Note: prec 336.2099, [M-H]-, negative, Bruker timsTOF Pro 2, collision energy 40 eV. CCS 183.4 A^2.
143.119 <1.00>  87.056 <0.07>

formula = C18H28FN3O2
groups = amide; urea; benzene ring; aryl fluoride
smiles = CN(CC(=O)NC(C)(C)C)C(=O)NCC(C)(C)c1ccccc1F
